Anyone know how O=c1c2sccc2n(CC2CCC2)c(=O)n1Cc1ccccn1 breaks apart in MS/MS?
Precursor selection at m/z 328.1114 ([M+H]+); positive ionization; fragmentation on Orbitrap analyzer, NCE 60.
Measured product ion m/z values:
65.0385  9
69.0697  4 [C5H9+]
92.0494  13 [C6H6N+]
107.0603  5
110.0600  82
126.0008  7
135.0552  8
151.9800  100 [C6H2NO2S+]
176.0530  2
242.0385  10 [C12H8N3OS+]
260.0490  12 [C12H10N3O2S+]
300.0805  6 [C15H14N3O2S+]
